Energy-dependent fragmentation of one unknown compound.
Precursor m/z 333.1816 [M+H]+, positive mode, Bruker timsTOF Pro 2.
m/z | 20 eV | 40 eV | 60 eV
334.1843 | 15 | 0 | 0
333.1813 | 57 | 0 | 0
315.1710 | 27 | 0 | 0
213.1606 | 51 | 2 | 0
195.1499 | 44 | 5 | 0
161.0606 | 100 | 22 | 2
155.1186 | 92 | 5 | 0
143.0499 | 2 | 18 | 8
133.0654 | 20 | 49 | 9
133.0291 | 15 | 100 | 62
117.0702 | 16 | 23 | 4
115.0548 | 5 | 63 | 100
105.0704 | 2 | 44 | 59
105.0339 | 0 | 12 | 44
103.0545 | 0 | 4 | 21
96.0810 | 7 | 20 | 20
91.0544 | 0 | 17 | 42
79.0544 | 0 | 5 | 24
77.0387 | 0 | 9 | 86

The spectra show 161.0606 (C10H9O2+) as the strongest signal at low energy, with 115.0548 (C9H7+) taking its place at high energy.
1. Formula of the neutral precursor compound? C18H24N2O4
2. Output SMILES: CNC(=O)CC1(O)CCCN(C(=O)c2ccccc2OC2CC2)C1
